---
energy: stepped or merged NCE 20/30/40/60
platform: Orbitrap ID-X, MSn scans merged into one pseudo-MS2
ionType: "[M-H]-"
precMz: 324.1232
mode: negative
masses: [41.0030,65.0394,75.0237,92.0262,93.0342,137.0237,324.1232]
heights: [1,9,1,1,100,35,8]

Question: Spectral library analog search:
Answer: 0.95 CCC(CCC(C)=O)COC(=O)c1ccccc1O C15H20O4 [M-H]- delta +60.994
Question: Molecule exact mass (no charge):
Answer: 325.1314
Question: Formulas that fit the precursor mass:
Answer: C12H21F6NS (+1.8 ppm), C11H20F5NO4 (-2.4 ppm), C19H19NO4 (-2.9 ppm), C12H24FN3O2S2 (+3.3 ppm); 25 CHNOPSFCl formulas within 5 ppm
Question: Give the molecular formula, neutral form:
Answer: C19H19NO4
Question: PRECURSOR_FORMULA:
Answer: C19H18NO4-
Question: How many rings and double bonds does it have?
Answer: 11
Question: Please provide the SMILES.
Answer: O=C(O)c1ccc(OCCNC(=O)C2CCc3ccccc32)cc1
